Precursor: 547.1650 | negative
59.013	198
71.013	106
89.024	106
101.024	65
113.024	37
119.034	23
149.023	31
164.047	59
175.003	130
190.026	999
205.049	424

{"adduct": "[M-H]-", "candidate_formulas": "C14H28ClF6N10O2P (-0.8 ppm), C20H24N10O9 (-0.9 ppm), C23H32O15 (-3.4 ppm), C31H27F3N2O2S (-4.1 ppm); 300 CHNOPSFCl formulas within 5 ppm", "formula": "C23H32O15", "fragments": "205.049 C11H9O4-, 190.026 C10H6O4-, 164.047 C9H8O3-, 113.024 C5H5O3-, 101.024 C4H5O3-, 89.024 C3H5O3-, 71.013 C3H3O2-, 59.013 C2H3O2-", "class": "Hydroxycinnamic acids and derivatives", "name": "Sibiricose A6", "smiles": "COc1cc(C=CC(=O)OC2C(O)C(CO)OC2(CO)OC2OC(CO)C(O)C(O)C2O)cc(OC)c1O", "main_family": "Polygalaceae", "instrument": "Orbitrap ID-X", "collision_energy": "60% (normalized)"}
